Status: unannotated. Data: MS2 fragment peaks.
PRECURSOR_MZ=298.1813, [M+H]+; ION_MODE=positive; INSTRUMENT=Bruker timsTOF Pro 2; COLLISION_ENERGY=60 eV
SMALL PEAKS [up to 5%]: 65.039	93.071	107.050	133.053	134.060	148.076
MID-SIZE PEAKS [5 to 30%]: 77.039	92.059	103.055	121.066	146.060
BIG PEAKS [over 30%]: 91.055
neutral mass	297.1729
diagnostic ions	91.055 = benzyl/tropylium, 77.039 = phenyl
formula	C19H23NO2
smiles	Oc1cccc(C2CN(CCCc3ccccc3)CCO2)c1
